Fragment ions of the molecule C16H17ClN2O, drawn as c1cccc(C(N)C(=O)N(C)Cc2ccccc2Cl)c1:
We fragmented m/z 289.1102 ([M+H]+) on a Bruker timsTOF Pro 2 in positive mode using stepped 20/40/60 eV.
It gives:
s (30-100%): 106.066 [C7H8N+] 125.016 [C7H6Cl+] 244.089 [C15H15ClN+]
m (5-30%): 79.055 [C6H7+] 89.039 [C7H5+] 154.042 [C8H9ClN+] 156.058 [C8H11ClN+] 165.070 166.042 [C9H9ClN+] 166.078 201.047 272.084 [C16H15ClNO+]
